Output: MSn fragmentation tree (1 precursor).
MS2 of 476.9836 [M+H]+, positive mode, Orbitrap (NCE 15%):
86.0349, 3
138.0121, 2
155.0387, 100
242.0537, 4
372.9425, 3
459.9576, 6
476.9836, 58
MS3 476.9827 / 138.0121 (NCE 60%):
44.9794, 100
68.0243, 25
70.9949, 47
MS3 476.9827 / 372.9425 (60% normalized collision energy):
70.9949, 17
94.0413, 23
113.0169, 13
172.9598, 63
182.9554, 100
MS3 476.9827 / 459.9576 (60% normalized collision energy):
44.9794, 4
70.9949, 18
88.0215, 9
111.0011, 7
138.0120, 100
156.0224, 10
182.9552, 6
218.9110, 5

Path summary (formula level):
C14H18BrN6O2S3+, minus C9H14BrN3O2S2 gives C5H4N3S+
C14H18BrN6O2S3+, minus H3N gives C14H15BrN5O2S3+
{"formula": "C14H17BrN6O2S3", "smiles": "NC(N)=Nc1nc(CSCCN=CNS(=O)(=O)c2ccc(Br)cc2)cs1", "name": "Ebrotidine"}
